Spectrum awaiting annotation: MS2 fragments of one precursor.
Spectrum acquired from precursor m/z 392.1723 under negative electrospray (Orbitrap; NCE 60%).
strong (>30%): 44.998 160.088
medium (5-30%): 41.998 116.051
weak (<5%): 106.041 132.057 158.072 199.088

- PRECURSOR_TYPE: [M+HCOO]-
- Formula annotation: C20H21N5O
- Structure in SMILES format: Cc1cc2ncc(CCCNC(=O)Cn3ccc4ccccc43)cn2n1
